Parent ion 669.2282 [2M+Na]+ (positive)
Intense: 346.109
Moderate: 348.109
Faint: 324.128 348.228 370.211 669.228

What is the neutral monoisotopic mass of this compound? 323.1191
Molecular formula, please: C16H21NO4S
Interpreted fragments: 346.109 C16H21NNaO4S+
Instrument: Bruker timsTOF Pro 2
CE: 20 eV
CCS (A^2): 259.6
